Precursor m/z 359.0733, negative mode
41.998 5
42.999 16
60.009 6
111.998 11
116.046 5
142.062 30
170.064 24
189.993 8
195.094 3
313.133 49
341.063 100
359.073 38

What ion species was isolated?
[M-H]-
Monoisotopic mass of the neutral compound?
360.0815
Chemical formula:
C14H19BCl2N2O4
Peaks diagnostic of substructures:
41.998 = cyanate
What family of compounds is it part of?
Benzenoids > Benzene and substituted derivatives > Benzoic acids and derivatives
Structure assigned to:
Ixazomib
Compound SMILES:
C(C(C)C)C(NC(=O)CNC(=O)c1cc(Cl)ccc1Cl)B(O)O
MS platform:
Orbitrap ID-X
CE:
stepped or merged NCE 15/20/60
